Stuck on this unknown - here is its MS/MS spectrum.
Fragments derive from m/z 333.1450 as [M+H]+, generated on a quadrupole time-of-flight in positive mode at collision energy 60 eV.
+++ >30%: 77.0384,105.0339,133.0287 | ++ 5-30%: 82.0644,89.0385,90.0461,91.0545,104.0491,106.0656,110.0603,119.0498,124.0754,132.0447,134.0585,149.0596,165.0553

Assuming [M+H]+, subtracting the adduct gives 333.1450 - 1.0073 = 332.1377 Da for the neutral.
Candidate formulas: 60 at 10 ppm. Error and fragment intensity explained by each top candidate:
C10H20N8O3S -0.6 ppm, 100%
C17H20N2O5 +1.5 ppm, 100%
C11H21N6O4P +4.6 ppm, 100%
C15H17FN6O2 -6.0 ppm, 100%
C10H17FN8O4 +6.2 ppm, 100%
Coverage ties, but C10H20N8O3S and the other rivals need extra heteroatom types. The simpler C17H20N2O5 is right (+1.5 ppm; RDBE 9).
My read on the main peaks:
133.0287 C8H5O2+, loss of C9H16N2O3
132.0447 C8H6NO+, loss of C9H15NO4
110.0603 C6H8NO+, loss of C11H13NO4
105.0339 C7H5O+, loss of C10H16N2O4; benzoyl
91.0545 C7H7+, loss of C10H14N2O5; benzyl/tropylium
89.0385 C7H5+, loss of C10H16N2O5
77.0384 C6H5+, loss of C11H16N2O5; phenyl
Cleaved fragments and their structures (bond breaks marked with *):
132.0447 *NCc1ccc(OC)c(*)c1
110.0603 *Cc1c(C)noc1C
105.0339 *c1ccc(OC)c(*)c1
Assigned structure COc1ccc(CNC(=O)CCc2c(C)noc2C)cc1C(=O)O; molecular formula C17H20N2O5.
